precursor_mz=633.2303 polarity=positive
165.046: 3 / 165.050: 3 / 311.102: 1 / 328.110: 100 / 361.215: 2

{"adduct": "[2M+Na]+", "formula": "C15H19N3O2S", "smiles": "Cc1nc(CNC(=O)NC(CO)c2ccccc2)c(C)s1", "instrument": "Bruker timsTOF Pro 2", "collision_energy": "stepped 20/40/60 eV", "ccs": "243.7"}
